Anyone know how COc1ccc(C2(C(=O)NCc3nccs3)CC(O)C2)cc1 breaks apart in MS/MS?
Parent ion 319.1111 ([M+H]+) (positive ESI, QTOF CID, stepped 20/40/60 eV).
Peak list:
177.092/100 [C11H13O2+]  149.096/81 [C10H13O+]  121.065/75 [C8H9O+]  109.065/31 [C7H9O+]  91.055/20 [C7H7+]  319.112/18 [C16H19N2O3S+]  159.081/16 [C11H11O+]  133.065/15 [C9H9O+]  94.042/11 [C6H6O+]  77.039/7 [C6H5+]  144.057/5 [C10H8O+]  127.054/3 [C10H7+]  129.069/3 [C10H9+]  148.089/2 [C10H12O+]  115.055/2 [C9H7+]  98.006/2 [C4H4NS+]
Ion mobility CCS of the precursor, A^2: 179.5
